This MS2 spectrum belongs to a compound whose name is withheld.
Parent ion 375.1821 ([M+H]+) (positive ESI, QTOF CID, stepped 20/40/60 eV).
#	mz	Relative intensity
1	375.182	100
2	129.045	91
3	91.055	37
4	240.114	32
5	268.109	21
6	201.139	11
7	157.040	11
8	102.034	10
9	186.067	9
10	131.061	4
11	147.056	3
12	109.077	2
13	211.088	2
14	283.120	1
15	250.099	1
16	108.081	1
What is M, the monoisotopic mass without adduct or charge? 374.1743
Formula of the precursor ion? C22H23N4O2+
Label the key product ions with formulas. 240.114 C14H14N3O+; 129.045 C8H5N2+; 91.055 C7H7+
What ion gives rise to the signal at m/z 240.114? C14H14N3O+
Product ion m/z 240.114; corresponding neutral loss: C8H9NO
Any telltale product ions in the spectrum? 91.055 = benzyl/tropylium
Molecular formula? C22H22N4O2
rdbe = 14
What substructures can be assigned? amide, benzene ring, piperidine
Give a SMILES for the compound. O=C(NCc1ccccc1)C1CCN(C(=O)c2cnc3ccccc3n2)CC1
